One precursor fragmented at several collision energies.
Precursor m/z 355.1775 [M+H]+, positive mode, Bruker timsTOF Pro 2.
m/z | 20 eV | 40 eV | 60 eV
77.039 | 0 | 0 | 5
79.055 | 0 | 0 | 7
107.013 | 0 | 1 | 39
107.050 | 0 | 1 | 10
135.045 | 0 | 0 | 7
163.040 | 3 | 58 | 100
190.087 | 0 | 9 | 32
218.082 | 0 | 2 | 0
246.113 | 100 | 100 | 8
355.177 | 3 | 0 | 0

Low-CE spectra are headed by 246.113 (C14H16NO3+); high-CE spectra are headed by 163.040 (C9H7O3+).
Formula	C19H22N4O3
Smiles	O=C(c1cccc2c1OCCO2)N1CCCC1Cn1cc(C2CC2)nn1
